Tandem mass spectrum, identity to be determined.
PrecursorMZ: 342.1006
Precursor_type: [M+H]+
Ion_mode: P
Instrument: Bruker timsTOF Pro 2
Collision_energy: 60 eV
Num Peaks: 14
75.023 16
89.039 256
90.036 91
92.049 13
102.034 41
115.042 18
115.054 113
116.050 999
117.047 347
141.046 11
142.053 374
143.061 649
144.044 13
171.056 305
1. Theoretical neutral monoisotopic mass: 341.0931
2. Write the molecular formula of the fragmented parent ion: C18H17ClN3O2+
3. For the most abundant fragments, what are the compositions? 171.056 C10H7N2O+; 143.061 C9H7N2+; 142.053 C9H6N2+; 116.050 C8H6N+; 102.034 C7H4N+; 89.039 C7H5+
4. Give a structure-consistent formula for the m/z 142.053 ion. C9H6N2+
5. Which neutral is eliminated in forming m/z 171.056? C8H10ClNO
6. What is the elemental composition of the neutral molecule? C18H16ClN3O2
7. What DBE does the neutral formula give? 12
8. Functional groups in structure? amide; methoxy; benzene ring; pyrazole; aryl chloride
9. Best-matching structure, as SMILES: COc1cc(Cl)c(C)cc1NC(=O)c1ccc(-n2cccn2)cc1
